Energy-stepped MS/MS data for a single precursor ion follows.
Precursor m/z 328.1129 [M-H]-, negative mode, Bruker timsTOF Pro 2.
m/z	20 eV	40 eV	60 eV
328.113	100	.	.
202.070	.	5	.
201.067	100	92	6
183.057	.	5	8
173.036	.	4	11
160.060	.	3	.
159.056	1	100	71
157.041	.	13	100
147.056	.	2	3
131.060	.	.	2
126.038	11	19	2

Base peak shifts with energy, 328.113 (C17H18N3O2S-) first, then 157.041 (C9H5N2O-) at the top of the ramp.
What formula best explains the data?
C17H19N3O2S
Give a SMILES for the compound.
CC(C)c1ncc(C(=O)Nc2ccc3c(c2)CCCC(=O)N3)s1
